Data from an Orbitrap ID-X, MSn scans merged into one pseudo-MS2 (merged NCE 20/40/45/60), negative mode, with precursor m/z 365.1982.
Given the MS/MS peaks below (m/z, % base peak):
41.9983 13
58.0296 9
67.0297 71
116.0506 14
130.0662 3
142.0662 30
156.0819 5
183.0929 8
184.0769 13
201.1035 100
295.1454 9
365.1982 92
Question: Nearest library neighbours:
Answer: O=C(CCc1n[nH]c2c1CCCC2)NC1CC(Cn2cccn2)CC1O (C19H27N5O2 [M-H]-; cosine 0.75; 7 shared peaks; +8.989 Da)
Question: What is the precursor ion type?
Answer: [M-H]-
Question: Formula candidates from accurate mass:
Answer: C21H26N4O2 (-0.3 ppm), C12H28FN8O2P (-0.6 ppm), C13H30N6O4S (+1.5 ppm), C16H27ClN8 (+2.1 ppm); 20 CHNOPSFCl formulas within 5 ppm
Question: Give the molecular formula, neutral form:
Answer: C21H26N4O2
Question: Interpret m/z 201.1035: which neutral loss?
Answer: C9H12N2O
Question: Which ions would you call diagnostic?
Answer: 41.9983 = cyanate
Question: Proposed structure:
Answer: O=C(CCCc1c[nH]c2ccccc12)NC1CC(Cn2ccnc2)CC1O
